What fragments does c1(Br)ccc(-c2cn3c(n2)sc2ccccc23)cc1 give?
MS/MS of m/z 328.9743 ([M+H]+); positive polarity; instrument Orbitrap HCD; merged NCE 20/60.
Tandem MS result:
328.974 100
250.056 80
223.045 10
249.048 9
218.084 2
224.053 2
